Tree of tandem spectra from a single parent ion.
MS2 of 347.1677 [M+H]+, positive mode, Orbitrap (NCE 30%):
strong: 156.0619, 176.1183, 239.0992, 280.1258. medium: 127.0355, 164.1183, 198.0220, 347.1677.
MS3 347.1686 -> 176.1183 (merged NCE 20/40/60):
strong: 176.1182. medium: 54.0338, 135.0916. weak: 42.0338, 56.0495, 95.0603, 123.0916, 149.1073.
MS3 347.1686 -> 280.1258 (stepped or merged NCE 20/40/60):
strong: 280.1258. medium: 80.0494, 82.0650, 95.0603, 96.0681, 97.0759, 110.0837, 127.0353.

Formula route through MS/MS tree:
C18H21F2N4O+ -(C8H7F2NO)-> C10H14N3+
Q: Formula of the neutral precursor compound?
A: C18H20F2N4O
Q: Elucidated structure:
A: O=C(CN1CCn2nc(C3CC3)cc2C1)NCc1cc(F)cc(F)c1
